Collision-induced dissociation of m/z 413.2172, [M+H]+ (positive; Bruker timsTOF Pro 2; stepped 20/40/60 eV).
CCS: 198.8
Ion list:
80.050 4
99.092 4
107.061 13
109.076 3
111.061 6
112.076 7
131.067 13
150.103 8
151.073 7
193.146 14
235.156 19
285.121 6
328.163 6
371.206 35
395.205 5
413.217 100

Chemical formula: C20H27F3N4O2
Translate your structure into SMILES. c1(NC(=O)C2CCCC(C(F)(F)F)C2)cccc(CN2CCN(C(C)=O)CC2)n1
